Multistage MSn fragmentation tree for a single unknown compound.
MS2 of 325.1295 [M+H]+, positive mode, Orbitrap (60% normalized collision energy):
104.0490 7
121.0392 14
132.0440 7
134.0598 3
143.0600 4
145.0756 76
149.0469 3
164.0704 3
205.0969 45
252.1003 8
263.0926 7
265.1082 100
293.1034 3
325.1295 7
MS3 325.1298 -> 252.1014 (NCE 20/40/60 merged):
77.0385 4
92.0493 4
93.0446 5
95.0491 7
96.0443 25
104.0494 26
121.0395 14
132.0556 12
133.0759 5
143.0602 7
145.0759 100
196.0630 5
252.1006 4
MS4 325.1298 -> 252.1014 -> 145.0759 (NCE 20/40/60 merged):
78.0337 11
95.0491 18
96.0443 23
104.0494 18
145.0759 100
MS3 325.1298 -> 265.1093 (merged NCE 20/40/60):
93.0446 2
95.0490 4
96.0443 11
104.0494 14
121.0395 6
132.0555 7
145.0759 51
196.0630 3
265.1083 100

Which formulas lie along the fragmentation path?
C17H17N4O3+ -(C2H4O2)-> C15H13N4O+
1. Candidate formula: C17H16N4O3
2. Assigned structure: n1(-c2ccc(NC(=O)COC)cc2)c(C)nc2ncccc2c1=O
